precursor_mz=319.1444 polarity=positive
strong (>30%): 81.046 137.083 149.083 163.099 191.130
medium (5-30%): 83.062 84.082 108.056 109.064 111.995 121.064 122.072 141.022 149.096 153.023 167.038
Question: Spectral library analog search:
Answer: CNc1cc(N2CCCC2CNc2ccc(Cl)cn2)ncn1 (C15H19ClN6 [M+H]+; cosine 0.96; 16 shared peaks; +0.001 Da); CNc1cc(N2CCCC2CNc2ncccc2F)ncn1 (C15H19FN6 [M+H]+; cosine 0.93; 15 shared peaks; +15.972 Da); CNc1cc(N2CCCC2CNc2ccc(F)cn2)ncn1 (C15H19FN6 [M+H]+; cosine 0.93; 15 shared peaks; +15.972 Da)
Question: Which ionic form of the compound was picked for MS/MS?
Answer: [M+H]+
Question: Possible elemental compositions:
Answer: C15H19ClN6 (+3.6 ppm), C11H24ClFN2O5 (+4.2 ppm), C15H24FO4P (-7.9 ppm), C16H14N8 (+9.4 ppm), C8H15F5N8 (+9.9 ppm); 45 CHNOPSFCl formulas within 10 ppm
Question: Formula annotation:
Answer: C15H19ClN6
Question: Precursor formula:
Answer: C15H20ClN6+
Question: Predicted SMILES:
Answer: CNc1cc(N2CCCC2CNc2ncccc2Cl)ncn1
Question: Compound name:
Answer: 6-(2-{[(3-chloropyridin-2-yl)amino]methyl}pyrrolidin-1-yl)-N-methylpyrimidin-4-amine
Question: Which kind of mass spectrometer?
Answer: Bruker timsTOF Pro 2
Question: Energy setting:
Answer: 60 eV
Question: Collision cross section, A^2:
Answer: 171.2
